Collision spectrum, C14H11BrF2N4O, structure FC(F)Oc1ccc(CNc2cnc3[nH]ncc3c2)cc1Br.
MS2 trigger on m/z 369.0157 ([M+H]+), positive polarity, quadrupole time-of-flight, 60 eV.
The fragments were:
80.037, 19
105.034, 3
105.045, 3
106.041, 6
107.048, 100 (C7H7O+)
120.056, 5 (C6H6N3+)
133.051, 7 (C6H5N4+)
134.059, 86
147.067, 17 (C7H7N4+)
166.949, 5 (C7H4Br+)
168.947, 7
184.960, 37 (C7H6BrO+)
194.070, 3
221.082, 4 (C13H9N4+)
223.098, 9 (C13H11N4+)
CCS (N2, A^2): 177.4
